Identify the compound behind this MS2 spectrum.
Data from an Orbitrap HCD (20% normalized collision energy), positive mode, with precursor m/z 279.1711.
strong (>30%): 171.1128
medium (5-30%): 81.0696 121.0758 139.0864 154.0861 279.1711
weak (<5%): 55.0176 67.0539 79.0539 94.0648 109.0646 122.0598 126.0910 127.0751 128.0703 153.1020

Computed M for [M+H]+: 279.1711 - 1.0073 = 278.1638
Candidate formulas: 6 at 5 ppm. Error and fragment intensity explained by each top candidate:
C8H22N8OS +0.3 ppm, 85%
C12H23FN2O4 -1.3 ppm, 77%
C15H22N2O3 +2.8 ppm, 100%
C13H27O4P -3.1 ppm, 19%
C13H24F2N2S +3.6 ppm, 20%
For C15H22N2O3, m/z 127.0751 corresponds to C7H11O2+; C8H22N8OS offers no such fragment.
Final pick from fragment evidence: C15H22N2O3, at +2.8 ppm, RDBE 6.
Main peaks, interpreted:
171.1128 C8H15N2O2+, loss of C7H8O
139.0864 C7H11N2O+, loss of C8H12O2
121.0758 C7H9N2+, loss of C8H14O3
109.0646 C7H9O+, loss of C8H14N2O2
81.0696 C6H9+, loss of C9H14N2O3
79.0539 C6H7+, loss of C9H16N2O3
Substructures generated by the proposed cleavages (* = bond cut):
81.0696 *C1CC1C1CC1
79.0539 *C1CC1C1CC1
The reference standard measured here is 5-[(1R,2S)-[1,1'-bi(cyclopropane)]-2-yl]-3-[4-(methoxymethyl)oxan-4-yl]-1,2,4-oxadiazole, C15H22N2O3, COCC1(c2noc(C3CC3C3CC3)n2)CCOCC1.
